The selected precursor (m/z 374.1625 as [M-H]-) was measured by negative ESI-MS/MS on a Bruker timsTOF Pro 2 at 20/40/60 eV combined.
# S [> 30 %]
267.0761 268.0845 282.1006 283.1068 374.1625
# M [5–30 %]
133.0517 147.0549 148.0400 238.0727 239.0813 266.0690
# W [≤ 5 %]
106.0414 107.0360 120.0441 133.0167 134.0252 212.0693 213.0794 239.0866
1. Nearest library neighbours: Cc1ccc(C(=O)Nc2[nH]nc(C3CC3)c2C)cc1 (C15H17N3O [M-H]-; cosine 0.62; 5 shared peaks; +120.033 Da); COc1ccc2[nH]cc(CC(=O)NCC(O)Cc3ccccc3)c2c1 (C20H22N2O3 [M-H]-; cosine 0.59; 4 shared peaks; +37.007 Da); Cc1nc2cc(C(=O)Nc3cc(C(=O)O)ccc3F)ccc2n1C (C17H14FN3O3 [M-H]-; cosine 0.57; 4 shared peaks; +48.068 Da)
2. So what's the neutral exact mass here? 375.1695
3. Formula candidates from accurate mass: C21H21N5O2 (+0.7 ppm), C11H30N5O5PS (-2.0 ppm), C13H31ClN3O5P (+2.1 ppm), C12H28Cl2FN7O (-5.0 ppm), C13H26ClN9S (-6.0 ppm); 69 CHNOPSFCl formulas within 10 ppm
4. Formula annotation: C21H21N5O2
5. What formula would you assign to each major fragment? 283.1068 C14H13N5O2-; 282.1006 C14H12N5O2-; 268.0845 C13H10N5O2-
6. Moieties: methoxy; benzene ring; pyrimidine
7. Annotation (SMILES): COc1cc(CNc2cc(C)nc3ncnn23)ccc1OCc1ccccc1
